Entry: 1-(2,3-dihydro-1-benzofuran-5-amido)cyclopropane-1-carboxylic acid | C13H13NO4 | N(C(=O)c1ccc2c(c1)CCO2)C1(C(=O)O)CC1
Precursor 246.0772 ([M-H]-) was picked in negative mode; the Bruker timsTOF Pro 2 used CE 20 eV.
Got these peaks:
large [30-100%]: 246.077 [C13H12NO4-],202.088 [C12H12NO2-],119.051 [C8H7O-]
medium [5-30%]: 173.048 [C10H7NO2-],175.077,174.056 [C10H8NO2-],200.072 [C12H10NO2-]
small [0-5%]: 147.045 [C9H7O2-],82.030 [C4H4NO-]
Collision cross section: 164.0
